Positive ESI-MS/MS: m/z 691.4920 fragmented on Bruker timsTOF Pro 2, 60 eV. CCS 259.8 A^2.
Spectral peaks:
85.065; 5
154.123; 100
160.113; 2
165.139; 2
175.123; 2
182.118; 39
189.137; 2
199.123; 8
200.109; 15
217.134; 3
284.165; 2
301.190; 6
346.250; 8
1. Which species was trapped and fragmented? [2M+H]+
2. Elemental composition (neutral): C20H31N3O2
3. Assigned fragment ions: 346.250 C20H32N3O2+; 301.190 C18H25N2O2+; 199.123 C13H15N2+; 182.118 C10H16NO2+; 154.123 C9H16NO+; 85.065 C5H9O+
4. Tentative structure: Cc1cc(CN(C)C)cc(NC(=O)C2CCCN2C(=O)C(C)(C)C)c1
